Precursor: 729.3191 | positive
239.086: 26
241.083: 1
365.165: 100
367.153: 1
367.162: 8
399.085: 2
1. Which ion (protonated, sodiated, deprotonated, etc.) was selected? [2M+H]+
2. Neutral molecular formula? C17H24N4O3S
3. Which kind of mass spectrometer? Bruker timsTOF Pro 2
4. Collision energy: 20 eV
5. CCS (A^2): 255.7
